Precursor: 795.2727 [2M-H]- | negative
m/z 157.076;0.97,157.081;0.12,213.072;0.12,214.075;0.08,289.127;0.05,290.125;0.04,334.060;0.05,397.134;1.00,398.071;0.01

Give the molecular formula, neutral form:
C20H22N4O3S
Which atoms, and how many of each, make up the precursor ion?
C40H43N8O6S2-
Assigned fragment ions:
157.081 C7H13N2S-
Predicted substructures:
amide; sulfonamide; benzene ring; pyrazole
What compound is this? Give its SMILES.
Cc1ccc(S(=O)(=O)N(C)C)cc1NC(=O)c1cnn(-c2ccccc2C)c1
Instrument:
Bruker timsTOF Pro 2
Which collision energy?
60 eV
CCS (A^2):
281.8
